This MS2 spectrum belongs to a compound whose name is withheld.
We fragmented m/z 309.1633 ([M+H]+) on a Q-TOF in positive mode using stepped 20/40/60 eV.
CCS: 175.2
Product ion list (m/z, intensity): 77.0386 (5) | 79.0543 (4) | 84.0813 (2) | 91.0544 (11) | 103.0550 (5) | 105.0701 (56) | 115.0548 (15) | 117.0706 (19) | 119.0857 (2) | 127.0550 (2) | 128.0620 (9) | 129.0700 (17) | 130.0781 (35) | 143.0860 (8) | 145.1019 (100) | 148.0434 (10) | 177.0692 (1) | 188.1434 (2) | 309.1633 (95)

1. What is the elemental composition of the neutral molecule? C16H24N2O2S
2. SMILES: O=S1(=O)CCCN1CCNC(c1ccc(C)cc1)C1CC1
